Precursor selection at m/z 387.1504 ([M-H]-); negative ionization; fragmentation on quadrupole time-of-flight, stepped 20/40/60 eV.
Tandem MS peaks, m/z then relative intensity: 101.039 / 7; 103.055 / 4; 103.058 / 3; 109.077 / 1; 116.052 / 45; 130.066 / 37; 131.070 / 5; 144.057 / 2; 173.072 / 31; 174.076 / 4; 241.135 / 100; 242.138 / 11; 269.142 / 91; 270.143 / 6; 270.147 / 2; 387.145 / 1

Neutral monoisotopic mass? 388.1569. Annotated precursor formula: C19H23N4O3S-. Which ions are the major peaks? 269.142 C15H17N4O-. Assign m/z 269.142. C15H17N4O-. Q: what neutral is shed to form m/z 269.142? C4H6O2S. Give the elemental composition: C19H24N4O3S. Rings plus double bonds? 10. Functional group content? amide; sulfone; benzene ring. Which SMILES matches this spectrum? O=C(Cn1cc(-c2ccccc2)nn1)N(C1CCCC1)C1CCS(=O)(=O)C1. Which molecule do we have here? N-cyclopentyl-N-(1,1-dioxo-1lambda6-thiolan-3-yl)-2-(4-phenyl-1H-1,2,3-triazol-1-yl)acetamide.
